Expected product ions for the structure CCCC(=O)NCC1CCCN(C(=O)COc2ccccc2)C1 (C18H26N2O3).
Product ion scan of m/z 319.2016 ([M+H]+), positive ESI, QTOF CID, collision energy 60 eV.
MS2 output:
**Intense** 77.0394 / 82.0660 / 107.0498
**Moderate** 79.0551 / 84.0817 / 96.0815 / 97.0892 / 98.0971 / 126.0921
**Faint** 91.0553 / 110.0963 / 112.0762
Collision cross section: 176.4
